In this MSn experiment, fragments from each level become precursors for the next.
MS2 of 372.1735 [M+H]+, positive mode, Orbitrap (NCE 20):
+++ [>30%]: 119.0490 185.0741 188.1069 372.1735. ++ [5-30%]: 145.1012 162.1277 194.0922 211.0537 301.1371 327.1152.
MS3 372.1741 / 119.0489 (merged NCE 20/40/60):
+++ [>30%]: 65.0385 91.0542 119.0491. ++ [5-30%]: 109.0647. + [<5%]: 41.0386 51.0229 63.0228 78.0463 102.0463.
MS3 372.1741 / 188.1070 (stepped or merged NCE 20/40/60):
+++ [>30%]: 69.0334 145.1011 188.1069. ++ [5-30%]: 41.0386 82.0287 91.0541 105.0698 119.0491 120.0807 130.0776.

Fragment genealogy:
C20H26N3O2S+, minus C8H12N2OS gives C12H14NO+
FORMULA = C20H25N3O2S
SMILES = CCNC(=O)c1cc(NC(=O)N2CCCC2c2cccc(C)c2)c(C)s1
